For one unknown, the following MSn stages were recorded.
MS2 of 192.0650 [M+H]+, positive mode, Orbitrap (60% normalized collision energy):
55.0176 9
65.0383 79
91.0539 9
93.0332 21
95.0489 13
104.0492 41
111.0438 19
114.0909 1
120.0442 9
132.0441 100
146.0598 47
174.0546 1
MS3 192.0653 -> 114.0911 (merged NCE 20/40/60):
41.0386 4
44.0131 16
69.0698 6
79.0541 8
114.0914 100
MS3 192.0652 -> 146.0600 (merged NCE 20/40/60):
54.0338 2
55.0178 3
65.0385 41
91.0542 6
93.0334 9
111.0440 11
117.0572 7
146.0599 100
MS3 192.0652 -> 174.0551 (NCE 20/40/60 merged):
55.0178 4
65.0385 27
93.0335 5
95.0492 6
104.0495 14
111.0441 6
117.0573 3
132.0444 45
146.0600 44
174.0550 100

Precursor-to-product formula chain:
C10H10NO3+ -(CH2O2)-> C9H8NO+
C10H10NO3+ -(H2O)-> C10H8NO2+
formula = C10H9NO3
smiles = O=C(O)CCc1nc2ccccc2o1
name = 3-(1,3-benzoxazol-2-yl)propanoic acid
